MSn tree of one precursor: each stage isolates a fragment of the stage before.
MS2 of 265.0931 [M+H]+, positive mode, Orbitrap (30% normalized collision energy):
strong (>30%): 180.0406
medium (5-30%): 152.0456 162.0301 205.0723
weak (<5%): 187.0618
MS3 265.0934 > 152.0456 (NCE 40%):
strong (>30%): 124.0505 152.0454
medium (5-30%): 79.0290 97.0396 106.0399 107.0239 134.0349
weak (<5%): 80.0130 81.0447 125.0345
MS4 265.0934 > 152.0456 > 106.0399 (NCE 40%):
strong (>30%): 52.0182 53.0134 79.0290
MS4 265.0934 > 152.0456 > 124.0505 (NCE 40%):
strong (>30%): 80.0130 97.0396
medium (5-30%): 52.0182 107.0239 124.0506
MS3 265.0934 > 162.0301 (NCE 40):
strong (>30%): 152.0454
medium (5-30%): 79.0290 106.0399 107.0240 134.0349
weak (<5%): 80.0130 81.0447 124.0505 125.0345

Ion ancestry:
C11H13N4O4+ -(C4H9NO2)-> C7H4N3O2+
Formula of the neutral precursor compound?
C11H12N4O4
Candidate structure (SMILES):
COC(=O)C(C)NC(=O)c1ccc2[nH]c(=O)[nH]c2n1
